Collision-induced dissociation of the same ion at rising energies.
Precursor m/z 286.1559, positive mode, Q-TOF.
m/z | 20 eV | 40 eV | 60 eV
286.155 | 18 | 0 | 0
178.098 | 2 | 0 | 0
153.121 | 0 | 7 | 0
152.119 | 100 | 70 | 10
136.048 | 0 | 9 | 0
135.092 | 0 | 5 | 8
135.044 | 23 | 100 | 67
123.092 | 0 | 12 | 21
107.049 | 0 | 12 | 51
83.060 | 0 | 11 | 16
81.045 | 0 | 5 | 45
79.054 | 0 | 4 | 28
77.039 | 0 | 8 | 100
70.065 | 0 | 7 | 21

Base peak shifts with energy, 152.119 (C8H14N3+) first, then 77.039 (C6H5+) at the top of the ramp.
- What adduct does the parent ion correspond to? [M+H]+
- What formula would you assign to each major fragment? 152.119 C8H14N3+; 135.044 C8H7O2+; 123.092 C7H11N2+; 107.049 C7H7O+; 83.060 C4H7N2+; 81.045 C4H5N2+; 79.054 C6H7+; 77.039 C6H5+
- Suggest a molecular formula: C16H19N3O2
- Predicted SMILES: Cc1ccc(C(=O)N2CCCC(c3ccn[nH]3)C2)c(O)c1
